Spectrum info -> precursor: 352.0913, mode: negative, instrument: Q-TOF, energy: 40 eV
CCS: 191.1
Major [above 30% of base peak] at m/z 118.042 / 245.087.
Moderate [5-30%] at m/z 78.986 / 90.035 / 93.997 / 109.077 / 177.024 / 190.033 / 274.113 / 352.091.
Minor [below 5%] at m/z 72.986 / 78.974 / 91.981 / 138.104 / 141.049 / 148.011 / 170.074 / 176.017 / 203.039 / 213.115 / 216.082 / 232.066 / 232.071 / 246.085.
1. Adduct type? [M-H]-
2. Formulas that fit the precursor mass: C10H16FN5O8 (+0.8 ppm), C14H19N5O2S2 (+1.6 ppm), C15H22Cl2FNO3 (+7.1 ppm); 99 CHNOPSFCl formulas within 10 ppm
3. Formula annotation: C14H19N5O2S2
4. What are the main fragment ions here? 274.113 C13H16N5S-; 245.087 C12H13N4S-; 177.024 C7H5N4S-; 109.077 C6H9N2-; 93.997 CH4NO2S-; 91.981 CH2NO2S-; 78.986 CH3O2S-; 78.974 HNO2S-
5. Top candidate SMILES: C1C(CNS(C)(=O)=O)CCCN1c1nnc(-c2ccccn2)s1
6. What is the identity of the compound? N-({1-[5-(pyridin-2-yl)-1,3,4-thiadiazol-2-yl]piperidin-3-yl}methyl)methanesulfonamide
